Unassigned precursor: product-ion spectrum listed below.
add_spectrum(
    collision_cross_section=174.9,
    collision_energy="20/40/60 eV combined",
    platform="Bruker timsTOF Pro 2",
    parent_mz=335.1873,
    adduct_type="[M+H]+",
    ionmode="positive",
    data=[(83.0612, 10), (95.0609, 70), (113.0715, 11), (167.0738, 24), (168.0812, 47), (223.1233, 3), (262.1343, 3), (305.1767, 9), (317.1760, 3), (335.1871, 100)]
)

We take [M+H]+, so the intact neutral weighs 335.1873 - 1.0073 = 334.1800 Da.
10 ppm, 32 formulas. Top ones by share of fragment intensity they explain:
C17H23FN4O2 -1.4 ppm, 89%
C20H22N4O +2.0 ppm, 94%
C18H27N2O2P -3.0 ppm, 85%
C10H20F2N10O +3.2 ppm, 94%
Equal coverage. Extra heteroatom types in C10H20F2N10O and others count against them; C20H22N4O stands (+2.0 ppm, RDBE 12).
So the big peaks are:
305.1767 C19H21N4+, loss of formaldehyde (CH2O)
223.1233 C15H15N2+, loss of C5H8N2O
168.0812 C12H10N+, loss of C8H13N3O
167.0738 C12H9N+, loss of C8H14N3O
113.0715 C5H9N2O+, loss of C15H14N2
95.0609 C5H7N2+, loss of C15H16N2O
83.0612 C4H7N2+, loss of C16H16N2O
Fragment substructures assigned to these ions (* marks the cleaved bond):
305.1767 *CC(NCc1cccc(-c2cccnc2)c1)C(*)c1ccnn1C
223.1233 *CCC(*)NCc1cccc(-c2cccnc2)c1
168.0812 *Cc1cccc(-c2cccnc2)c1
167.0738 *Cc1cccc(-c2cccnc2)c1
Conclusion: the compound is c1cncc(-c2cccc(CNC3CCOC3c3ccnn3C)c2)c1, formula C20H22N4O.
Alternative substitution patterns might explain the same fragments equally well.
